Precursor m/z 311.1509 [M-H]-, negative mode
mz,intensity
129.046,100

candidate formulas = C12H21ClN8 (+1.3 ppm), C17H20N4O2 (-1.4 ppm), C15H25N2O3P (-6.7 ppm), C13H16N10 (+7.2 ppm), C12H26ClFN4S (+9.9 ppm); 30 CHNOPSFCl formulas within 10 ppm
formula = C17H20N4O2
fragments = 129.046 C8H5N2-
smiles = CCC(NC(=O)Cc1c[nH]c2ncccc12)c1c(C)noc1C
instrument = Bruker timsTOF Pro 2
collision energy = 40 eV
ccs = 198.8
